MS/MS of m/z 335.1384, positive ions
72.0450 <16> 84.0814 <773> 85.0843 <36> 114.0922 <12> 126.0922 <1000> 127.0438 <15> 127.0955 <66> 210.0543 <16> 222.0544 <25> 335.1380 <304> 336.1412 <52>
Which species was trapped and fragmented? [M+H]+
Deduce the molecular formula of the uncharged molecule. C15H18F4N2O2
What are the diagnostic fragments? 84.0814 = tetrahydropyridinium (piperidine type)
What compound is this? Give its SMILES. CC(=O)N1CCC(Nc2cc(F)ccc2OCC(F)(F)F)CC1
Instrument: Bruker timsTOF Pro 2
CE: 20/40/60 eV combined
CCS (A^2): 170.9
